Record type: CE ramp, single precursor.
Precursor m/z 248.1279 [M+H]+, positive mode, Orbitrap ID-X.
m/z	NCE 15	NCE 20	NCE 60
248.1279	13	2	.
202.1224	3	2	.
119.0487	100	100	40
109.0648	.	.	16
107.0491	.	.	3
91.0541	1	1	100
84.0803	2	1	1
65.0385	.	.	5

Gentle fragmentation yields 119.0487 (C8H7O+) as the main ion, while stronger fragmentation makes 91.0541 (C7H7+) the main ion.
FORMULA: C14H17NO3
SMILES: c1cccc(C(=O)N2CCCCC2C(=O)O)c1C
NAME: 1-(2-METHYLBENZOYL)PIPERIDINE-2-CARBOXYLIC ACID
